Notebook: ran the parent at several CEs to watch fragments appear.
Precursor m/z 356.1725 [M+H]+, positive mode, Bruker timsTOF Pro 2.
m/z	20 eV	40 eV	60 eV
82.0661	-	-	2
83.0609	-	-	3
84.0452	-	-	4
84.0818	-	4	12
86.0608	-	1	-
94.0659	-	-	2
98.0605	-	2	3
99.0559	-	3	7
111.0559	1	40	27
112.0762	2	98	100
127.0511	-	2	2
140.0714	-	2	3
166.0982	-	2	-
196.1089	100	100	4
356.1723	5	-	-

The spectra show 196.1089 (C9H14N3O2+) as the strongest signal at low energy, with 112.0762 (C6H10NO+) taking its place at high energy.
1. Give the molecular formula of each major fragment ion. 196.1089 C9H14N3O2+; 112.0762 C6H10NO+; 111.0559 C5H7N2O+; 84.0818 C5H10N+
2. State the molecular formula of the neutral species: C18H21N5O3
3. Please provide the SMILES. Cc1nnc(C2CN(Cc3nc(Cc4ccccc4)no3)CC(C)O2)o1
4. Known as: (2R,6R)-4-[(3-benzyl-1,2,4-oxadiazol-5-yl)methyl]-2-methyl-6-(5-methyl-1,3,4-oxadiazol-2-yl)morpholine
